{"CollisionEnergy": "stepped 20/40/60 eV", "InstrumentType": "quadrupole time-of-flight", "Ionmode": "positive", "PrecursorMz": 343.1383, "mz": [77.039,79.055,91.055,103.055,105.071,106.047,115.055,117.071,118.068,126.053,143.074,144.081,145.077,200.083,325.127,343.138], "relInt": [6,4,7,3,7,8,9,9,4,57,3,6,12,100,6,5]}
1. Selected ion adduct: [M+H]+
2. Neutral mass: 342.1304
3. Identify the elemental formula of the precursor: C15H18F3N4O2+
4. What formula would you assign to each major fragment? 325.127 C15H16F3N4O+, 126.053 C4H7F3N+, 106.047 C4H6F2N+, 77.039 C6H5+
5. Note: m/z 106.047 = C4H6F2N+
6. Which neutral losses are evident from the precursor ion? H2O (water) to 325.127
7. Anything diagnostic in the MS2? 77.039 = phenyl
8. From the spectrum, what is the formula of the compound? C15H17F3N4O2
9. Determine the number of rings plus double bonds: 8
10. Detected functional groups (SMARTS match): amide, alcohol, benzene ring, trifluoromethyl
11. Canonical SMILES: Cc1cc(C)cc(-n2ncc(C(=O)N(CCO)CC(F)(F)F)n2)c1
